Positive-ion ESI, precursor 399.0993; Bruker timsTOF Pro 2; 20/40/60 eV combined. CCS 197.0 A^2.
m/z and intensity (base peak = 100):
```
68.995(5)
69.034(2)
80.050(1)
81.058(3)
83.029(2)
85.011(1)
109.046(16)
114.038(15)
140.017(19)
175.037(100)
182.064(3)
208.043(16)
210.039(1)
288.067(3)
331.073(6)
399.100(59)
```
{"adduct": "[M+H]+", "formula": "C18H17F3N2O3S", "smiles": "Cc1cc(NC(=O)C2CC2)sc1C(=O)NCc1ccc(OC(F)(F)F)cc1", "name": "5-cyclopropaneamido-3-methyl-N-{[4-(trifluoromethoxy)phenyl]methyl}thiophene-2-carboxamide"}
